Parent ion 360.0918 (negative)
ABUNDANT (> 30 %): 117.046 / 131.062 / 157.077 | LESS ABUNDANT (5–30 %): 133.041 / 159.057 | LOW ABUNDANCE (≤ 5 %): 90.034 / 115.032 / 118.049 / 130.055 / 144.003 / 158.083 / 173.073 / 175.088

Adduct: [M-H]-
Formula: C18H17ClFN3O2
Precursor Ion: C18H16ClFN3O2-
Fragments: 157.077 C10H9N2-, 131.062 C8H7N2-, 117.046 C7H5N2-
Groups: amide; lactam; aniline nitrogen; benzene ring; aryl fluoride; aryl chloride
Smiles: C1(=O)Nc2ccccc2N(C(=O)CNc2ccc(F)c(Cl)c2)C1(C)C
Instrument: Bruker timsTOF Pro 2
Collision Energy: 60 eV
Ccs: 185.1
